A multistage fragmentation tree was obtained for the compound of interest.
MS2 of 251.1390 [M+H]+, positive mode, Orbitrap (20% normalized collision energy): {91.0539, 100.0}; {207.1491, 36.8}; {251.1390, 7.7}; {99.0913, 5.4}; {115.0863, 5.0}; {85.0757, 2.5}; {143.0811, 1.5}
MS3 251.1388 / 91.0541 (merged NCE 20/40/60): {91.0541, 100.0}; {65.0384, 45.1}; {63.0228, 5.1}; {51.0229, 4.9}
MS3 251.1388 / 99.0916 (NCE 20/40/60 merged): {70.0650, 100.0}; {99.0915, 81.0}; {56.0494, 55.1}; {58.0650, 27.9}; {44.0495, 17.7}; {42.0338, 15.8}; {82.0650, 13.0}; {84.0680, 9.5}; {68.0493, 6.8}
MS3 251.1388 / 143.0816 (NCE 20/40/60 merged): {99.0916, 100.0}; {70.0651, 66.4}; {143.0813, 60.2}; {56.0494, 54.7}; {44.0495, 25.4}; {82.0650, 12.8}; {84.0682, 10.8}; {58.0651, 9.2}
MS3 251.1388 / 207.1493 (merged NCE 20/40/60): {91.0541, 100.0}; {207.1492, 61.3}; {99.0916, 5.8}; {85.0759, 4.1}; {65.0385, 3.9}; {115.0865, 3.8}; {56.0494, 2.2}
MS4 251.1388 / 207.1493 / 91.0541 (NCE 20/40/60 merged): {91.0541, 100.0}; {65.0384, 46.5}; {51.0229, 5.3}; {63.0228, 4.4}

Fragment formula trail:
C13H19N2O3+, minus C6H12N2O3 gives C7H7+
C13H19N2O3+, minus C8H8O3 gives C5H11N2+
C13H19N2O3+, minus C7H8O gives C6H11N2O2+
C13H19N2O3+, minus CO2 gives C12H19N2O+, minus C5H12N2O gives C7H7+
{"formula": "C13H18N2O3", "smiles": "C1CNCC(CO)N1C(=O)OCc1ccccc1"}
